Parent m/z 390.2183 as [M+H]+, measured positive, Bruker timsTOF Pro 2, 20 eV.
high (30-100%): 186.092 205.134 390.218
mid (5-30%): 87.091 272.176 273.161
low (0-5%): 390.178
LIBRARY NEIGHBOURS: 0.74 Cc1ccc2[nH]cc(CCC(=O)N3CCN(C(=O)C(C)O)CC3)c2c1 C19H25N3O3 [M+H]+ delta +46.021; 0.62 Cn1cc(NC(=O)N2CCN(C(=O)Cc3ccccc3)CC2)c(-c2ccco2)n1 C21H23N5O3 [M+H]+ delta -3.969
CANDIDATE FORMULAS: C24H27N3O2 (+1.8 ppm), C14H25F2N9O2 (+2.8 ppm), C18H29F2N3O4 (-4.1 ppm); 63 CHNOPSFCl formulas within 10 ppm
FORMULA: C24H27N3O2
FRAGMENTS: 205.134 C12H17N2O+, 186.092 C12H12NO+, 87.091 C4H11N2+
SMILES: O=C(CCCc1c[nH]c2ccccc12)N1CCN(C(=O)Cc2ccccc2)CC1
